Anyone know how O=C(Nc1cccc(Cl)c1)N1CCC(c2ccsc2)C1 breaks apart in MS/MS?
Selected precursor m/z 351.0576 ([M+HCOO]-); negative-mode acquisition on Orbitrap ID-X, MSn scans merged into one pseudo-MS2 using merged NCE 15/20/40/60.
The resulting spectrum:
{41.998, 7}
{44.998, 8}
{126.012, 26}
{151.991, 22}
{305.052, 100}
